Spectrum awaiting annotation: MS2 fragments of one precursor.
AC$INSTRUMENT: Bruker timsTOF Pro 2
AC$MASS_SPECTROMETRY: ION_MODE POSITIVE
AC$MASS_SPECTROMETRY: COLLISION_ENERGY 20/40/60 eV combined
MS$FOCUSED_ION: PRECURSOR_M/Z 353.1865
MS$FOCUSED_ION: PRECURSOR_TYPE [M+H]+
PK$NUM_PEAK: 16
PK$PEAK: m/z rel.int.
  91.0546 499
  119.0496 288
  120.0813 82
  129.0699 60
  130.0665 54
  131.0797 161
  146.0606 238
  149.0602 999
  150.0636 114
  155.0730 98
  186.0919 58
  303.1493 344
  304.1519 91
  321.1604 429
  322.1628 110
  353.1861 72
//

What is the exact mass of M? 352.1787. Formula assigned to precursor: C21H25N2O3+. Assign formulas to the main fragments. 321.1604 C20H21N2O2+, 303.1493 C20H19N2O+, 155.0730 C11H9N+, 149.0602 C9H9O2+, 146.0606 C9H8NO+, 120.0813 C8H10N+, 119.0496 C8H7O+, 91.0546 C7H7+. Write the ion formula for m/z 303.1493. C20H19N2O+. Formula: C21H24N2O3. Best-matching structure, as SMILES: COCc1ccccc1C(=O)NCC1CC(=O)N(C)C1c1ccccc1. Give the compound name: 2-(methoxymethyl)-N-{[(2R,3S)-1-methyl-5-oxo-2-phenylpyrrolidin-3-yl]methyl}benzamide.
